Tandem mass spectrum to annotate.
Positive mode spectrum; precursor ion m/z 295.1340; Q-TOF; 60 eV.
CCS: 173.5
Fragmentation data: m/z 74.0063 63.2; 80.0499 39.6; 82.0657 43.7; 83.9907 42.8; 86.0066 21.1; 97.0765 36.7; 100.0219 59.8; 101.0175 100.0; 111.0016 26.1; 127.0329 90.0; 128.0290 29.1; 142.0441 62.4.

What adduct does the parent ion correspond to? [M+H]+
Parent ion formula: C12H19N6OS+
Annotate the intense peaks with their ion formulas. 142.0441 C5H8N3S+, 128.0290 C4H6N3S+, 127.0329 C5H7N2S+, 101.0175 C3H5N2S+, 97.0765 C5H9N2+, 83.9907 C3H2NS+, 82.0657 C5H8N+, 80.0499 C5H6N+
Note: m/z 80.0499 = C5H6N+
Anyone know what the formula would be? C12H18N6OS
Functional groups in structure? tertiary amine, aniline nitrogen, piperazine
Elucidated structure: CCc1noc(CN2CCN(c3nc(C)ns3)CC2)n1
